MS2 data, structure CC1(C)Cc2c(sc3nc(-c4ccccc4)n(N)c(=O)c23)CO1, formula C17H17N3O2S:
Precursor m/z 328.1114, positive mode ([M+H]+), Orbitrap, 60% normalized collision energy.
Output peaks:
mass=95.049, height=7 | mass=104.049, height=6 | mass=105.044, height=2 | mass=110.018, height=4 | mass=119.060, height=28
mass=122.006, height=2 | mass=152.016, height=5 | mass=167.027, height=3 | mass=210.058, height=2 | mass=212.053, height=6
mass=240.084, height=2 | mass=241.056, height=100 | mass=253.043, height=3 (C14H9N2OS+) | mass=254.051, height=2 (C14H10N2OS+) | mass=270.070, height=17 (C14H12N3OS+)
